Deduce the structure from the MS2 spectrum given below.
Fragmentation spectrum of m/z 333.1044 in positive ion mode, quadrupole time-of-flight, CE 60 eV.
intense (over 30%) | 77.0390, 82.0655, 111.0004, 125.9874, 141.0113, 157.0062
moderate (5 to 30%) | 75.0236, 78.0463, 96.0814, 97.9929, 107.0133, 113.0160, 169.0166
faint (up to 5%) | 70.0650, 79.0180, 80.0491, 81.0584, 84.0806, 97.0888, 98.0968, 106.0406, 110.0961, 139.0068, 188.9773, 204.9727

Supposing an [M+H]+ ion, M works out to 333.1044 - 1.0073 = 332.0971 Da.
For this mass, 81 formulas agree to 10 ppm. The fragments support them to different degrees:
C14H19Cl2FN4 +0.1 ppm, 100%
C12H20N4O3S2 -1.7 ppm, 100%
C11H15F2N6O2P +2.7 ppm, 100%
C14H21ClN2O3S +3.0 ppm, 100%
C13H21N2O4PS +3.5 ppm, 100%
Explained-intensity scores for C14H21ClN2O3S and C14H19Cl2FN4 are indistinguishable; the molecular formula is C14H21ClN2O3S (+3.0 ppm, RDBE 5).
Interpreting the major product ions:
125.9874 C6H3ClO+, loss of C8H19N2O2S
113.0160 C6H6Cl+, loss of C8H16N2O3S
111.0004 C6H4Cl+, loss of C8H18N2O3S
96.0814 C6H10N+, loss of C8H12ClNO3S
82.0655 C5H8N+, loss of C9H14ClNO3S
77.0390 C6H5+, loss of C8H17ClN2O3S; phenyl
75.0236 C6H3+, loss of C8H19ClN2O3S
Pieces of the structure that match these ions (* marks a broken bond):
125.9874 *Oc1ccc(*)cc1Cl
113.0160 *c1ccc(*)c(Cl)c1
111.0004 *c1ccc(*)c(Cl)c1
96.0814 *CC1CCCN(*)C1
We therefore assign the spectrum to CNCC1CCCN(S(=O)(=O)c2ccc(OC)c(Cl)c2)C1, a compound of formula C14H21ClN2O3S.
